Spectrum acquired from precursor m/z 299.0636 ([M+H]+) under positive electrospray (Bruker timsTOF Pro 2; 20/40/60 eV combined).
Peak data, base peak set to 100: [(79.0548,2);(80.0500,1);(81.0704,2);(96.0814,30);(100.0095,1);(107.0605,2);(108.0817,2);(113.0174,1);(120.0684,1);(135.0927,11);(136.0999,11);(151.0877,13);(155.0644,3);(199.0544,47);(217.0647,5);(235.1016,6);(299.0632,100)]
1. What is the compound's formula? C11H14N4O2S2
2. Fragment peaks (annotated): 199.0544 C8H11N2O2S+; 136.0999 C8H12N2+; 135.0927 C8H11N2+
3. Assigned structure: CC1CCCc2nc(S(=O)(=O)Nc3nccs3)cn21
